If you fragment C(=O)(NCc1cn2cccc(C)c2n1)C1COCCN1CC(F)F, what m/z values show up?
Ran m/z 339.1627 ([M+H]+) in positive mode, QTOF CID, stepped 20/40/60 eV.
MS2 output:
strong (>30%): 150.0731 339.1632
medium (5-30%): 94.0467 120.0624 122.0780 145.0763 162.1030
weak (<5%): 74.0406 92.0311 119.0608
CCS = 175.9
